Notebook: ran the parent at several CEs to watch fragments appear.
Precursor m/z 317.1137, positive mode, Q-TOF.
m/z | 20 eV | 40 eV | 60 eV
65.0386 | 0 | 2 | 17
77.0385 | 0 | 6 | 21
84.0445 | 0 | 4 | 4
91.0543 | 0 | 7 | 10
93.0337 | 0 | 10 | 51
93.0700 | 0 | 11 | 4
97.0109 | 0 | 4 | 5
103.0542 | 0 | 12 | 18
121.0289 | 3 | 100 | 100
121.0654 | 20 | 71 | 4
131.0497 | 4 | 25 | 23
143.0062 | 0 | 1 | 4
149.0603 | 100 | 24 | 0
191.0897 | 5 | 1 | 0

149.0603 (C9H9O2+) dominates at low energy and 121.0289 (C7H5O2+) at high energy.
Identify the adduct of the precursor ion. [M+H]+. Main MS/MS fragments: 149.0603 C9H9O2+; 131.0497 C9H7O+; 121.0654 C8H9O+; 121.0289 C7H5O2+; 103.0542 C8H7+; 93.0700 C7H9+; 93.0337 C6H5O+; 77.0385 C6H5+. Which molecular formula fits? C16H16N2O5. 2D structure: CCOc1ccccc1C(=O)Nc1cc(C(=O)OC)c[nH]c1=O. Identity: methyl 5-(2-ethoxybenzamido)-6-oxo-1,6-dihydropyridine-3-carboxylate.
